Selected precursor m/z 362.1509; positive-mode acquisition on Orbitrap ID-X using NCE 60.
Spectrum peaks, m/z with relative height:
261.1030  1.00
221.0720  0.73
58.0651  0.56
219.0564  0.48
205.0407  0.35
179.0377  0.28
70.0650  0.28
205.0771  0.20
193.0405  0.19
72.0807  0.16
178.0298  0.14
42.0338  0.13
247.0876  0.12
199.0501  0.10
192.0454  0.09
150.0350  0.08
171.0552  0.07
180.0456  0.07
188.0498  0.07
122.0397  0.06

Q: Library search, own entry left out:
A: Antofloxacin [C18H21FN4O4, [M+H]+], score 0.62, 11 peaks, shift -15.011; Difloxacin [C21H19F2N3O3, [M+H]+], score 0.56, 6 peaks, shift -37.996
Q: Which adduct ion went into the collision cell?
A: [M+H]+
Q: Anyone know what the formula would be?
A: C18H20FN3O4
Q: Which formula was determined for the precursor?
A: C18H21FN3O4+
Q: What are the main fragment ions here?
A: 261.1030 C14H14FN2O2+; 221.0720 C11H10FN2O2+; 219.0564 C11H8FN2O2+; 205.0771 C11H10FN2O+; 205.0407 C10H6FN2O2+; 179.0377 C9H6FNO2+; 70.0650 C4H8N+; 58.0651 C3H8N+
Q: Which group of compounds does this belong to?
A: Quinolines and derivatives / Quinoline carboxylic acids
Q: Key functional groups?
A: carboxylic acid; tertiary amine; aniline nitrogen; benzene ring; pyridine; piperazine; aryl fluoride
Q: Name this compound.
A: Levofloxacin
Q: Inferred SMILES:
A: CC1COc2c(N3CCN(C)CC3)c(F)cc3c(=O)c(C(=O)O)cn1c23
Q: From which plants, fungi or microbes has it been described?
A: Streptomyces hygroscopicus
